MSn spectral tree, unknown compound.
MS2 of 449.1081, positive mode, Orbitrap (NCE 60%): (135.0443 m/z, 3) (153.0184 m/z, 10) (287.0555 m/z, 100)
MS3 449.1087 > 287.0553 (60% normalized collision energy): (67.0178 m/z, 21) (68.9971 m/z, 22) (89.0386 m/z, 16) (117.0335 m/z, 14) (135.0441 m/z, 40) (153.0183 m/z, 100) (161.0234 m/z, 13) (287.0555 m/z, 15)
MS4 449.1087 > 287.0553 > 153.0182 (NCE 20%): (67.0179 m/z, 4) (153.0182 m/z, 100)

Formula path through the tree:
C21H21O11+ -(C6H10O5)-> C15H11O6+
Q: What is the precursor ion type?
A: [M+H]+
Q: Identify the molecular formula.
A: C21H20O11
Q: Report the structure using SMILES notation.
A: O=c1cc(-c2ccc(O)c(O)c2)oc2cc(OC3OC(CO)C(O)C(O)C3O)cc(O)c12
Q: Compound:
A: Cynaroside
Q: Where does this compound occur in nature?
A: Cynara cardunculus, Olea europaea and 392 more
